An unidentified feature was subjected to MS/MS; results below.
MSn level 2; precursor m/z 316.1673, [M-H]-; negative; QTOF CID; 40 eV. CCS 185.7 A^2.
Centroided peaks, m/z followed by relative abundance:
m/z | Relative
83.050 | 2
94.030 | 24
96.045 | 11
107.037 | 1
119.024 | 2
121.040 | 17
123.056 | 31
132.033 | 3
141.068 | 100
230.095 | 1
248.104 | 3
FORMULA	C17H23N3O3
SMILES	O=C1CCCC(C(=O)NCc2cccnc2OC2CCCC2)N1
